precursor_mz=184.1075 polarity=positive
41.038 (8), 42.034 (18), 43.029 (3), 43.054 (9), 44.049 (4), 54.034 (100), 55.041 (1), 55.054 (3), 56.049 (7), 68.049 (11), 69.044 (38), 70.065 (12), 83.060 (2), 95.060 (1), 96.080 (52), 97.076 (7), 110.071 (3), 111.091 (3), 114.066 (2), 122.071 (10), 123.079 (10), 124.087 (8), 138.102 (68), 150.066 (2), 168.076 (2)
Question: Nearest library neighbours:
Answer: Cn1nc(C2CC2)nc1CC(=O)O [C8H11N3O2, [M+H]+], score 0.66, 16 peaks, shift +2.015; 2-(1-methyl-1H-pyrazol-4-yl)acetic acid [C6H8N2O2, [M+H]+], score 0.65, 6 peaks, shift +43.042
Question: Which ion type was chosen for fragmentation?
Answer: [M+H]+
Question: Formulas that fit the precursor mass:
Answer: C8H13N3O2 (-3.0 ppm)
Question: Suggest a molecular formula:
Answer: C8H13N3O2
Question: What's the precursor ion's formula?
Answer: C8H14N3O2+
Question: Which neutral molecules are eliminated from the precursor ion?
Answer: CH2O2 (formic acid (or H2O + CO)) to 138.102
Question: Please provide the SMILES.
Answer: C(C(=O)O)c1nc(C(C)C)nn1C
Question: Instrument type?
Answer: Orbitrap ID-X
Question: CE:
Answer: NCE 60
